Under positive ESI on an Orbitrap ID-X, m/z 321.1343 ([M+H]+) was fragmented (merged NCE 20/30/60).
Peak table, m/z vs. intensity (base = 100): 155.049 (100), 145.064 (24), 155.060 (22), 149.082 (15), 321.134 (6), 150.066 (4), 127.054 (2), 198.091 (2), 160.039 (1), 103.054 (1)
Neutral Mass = 320.1273
Precursor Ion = C18H17N4O2+
Fragments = 155.049 C11H7O+, 150.066 C7H8N3O+, 149.082 C7H9N4+
Formula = C18H16N4O2
Rdbe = 13
Groups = amide; benzene ring
Smiles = C(CNC(=O)c1ccc2ccccc2c1)NC(=O)c1cnccn1
